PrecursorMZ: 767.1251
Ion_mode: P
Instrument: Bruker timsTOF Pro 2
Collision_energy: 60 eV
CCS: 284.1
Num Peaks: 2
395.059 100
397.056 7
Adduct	[2M+Na]+
Formula	C19H14ClFN2O3
